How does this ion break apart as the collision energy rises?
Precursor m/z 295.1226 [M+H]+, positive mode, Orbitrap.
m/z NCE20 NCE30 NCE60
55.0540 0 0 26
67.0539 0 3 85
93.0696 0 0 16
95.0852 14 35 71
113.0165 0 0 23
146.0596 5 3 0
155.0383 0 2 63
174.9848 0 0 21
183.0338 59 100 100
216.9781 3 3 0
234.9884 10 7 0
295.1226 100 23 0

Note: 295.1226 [C13H19N4O2S+] is the top peak at low CE, replaced by 183.0338 [C6H7N4OS+] once the energy is high.
Annotated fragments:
183.0338 C6H7N4OS+; 155.0383 C5H7N4S+; 95.0852 C7H11+; 93.0696 C7H9+; 67.0539 C5H7+; 55.0540 C4H7+
Anyone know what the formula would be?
C13H18N4O2S
Tentative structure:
N(c1ncc2c(n1)SCC(=O)N2)C1CCC(O)C(C)C1
